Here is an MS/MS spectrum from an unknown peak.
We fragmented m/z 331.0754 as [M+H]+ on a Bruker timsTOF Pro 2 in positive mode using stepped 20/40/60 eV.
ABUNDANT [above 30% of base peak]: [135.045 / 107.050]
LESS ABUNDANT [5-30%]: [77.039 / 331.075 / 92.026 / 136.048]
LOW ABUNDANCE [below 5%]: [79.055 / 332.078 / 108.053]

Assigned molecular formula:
C16H14N2O4S
Give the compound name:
3-(4-methanesulfonylphenyl)-5-(3-methoxyphenyl)-1,2,4-oxadiazole
2D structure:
c1ccc(-c2nc(-c3ccc(S(C)(=O)=O)cc3)no2)cc1OC
